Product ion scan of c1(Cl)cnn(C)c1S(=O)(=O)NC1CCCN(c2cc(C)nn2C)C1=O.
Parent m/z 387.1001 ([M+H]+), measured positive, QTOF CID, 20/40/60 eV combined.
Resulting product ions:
over 30%: 124.0877	387.1004
5 to 30%: 113.0718	164.1190	179.1301	207.1249	271.0869
up to 5%: 137.0950
